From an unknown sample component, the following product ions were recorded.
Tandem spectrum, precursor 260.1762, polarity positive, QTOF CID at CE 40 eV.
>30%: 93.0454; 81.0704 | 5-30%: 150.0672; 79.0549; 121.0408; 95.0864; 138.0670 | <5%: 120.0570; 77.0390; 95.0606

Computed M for [M+H]+: 260.1762 - 1.0073 = 259.1689
6 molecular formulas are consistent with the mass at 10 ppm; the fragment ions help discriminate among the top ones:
C15H21N3O +1.8 ppm, 100%
C13H26NO2P -4.6 ppm, 98%
C14H26ClNO -5.3 ppm, 89%
C8H18FN9 +7.7 ppm, 94%
Rather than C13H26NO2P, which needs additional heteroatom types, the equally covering C15H21N3O is selected (+1.8 ppm, RDBE 7).
Can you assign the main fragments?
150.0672 C7H8N3O+, loss of C8H14
138.0670 C6H8N3O+, loss of C9H14
121.0408 C6H5N2O+, loss of C9H17N
95.0864 C7H11+, loss of C8H11N3O
93.0454 C5H5N2+, loss of C10H17NO
81.0704 C6H9+, loss of C9H13N3O
79.0549 C6H7+, loss of C9H15N3O
Here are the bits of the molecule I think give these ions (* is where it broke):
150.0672 *CN(*)C(=O)c1ccnc(C)n1
138.0670 *N(*)C(=O)c1ccnc(C)n1
121.0408 *C(=O)c1ccnc(C)n1
95.0864 *CC1CCCCC1*
Verdict: Cc1nccc(C(=O)N2CCCC3CCCCC32)n1 (formula C15H21N3O).
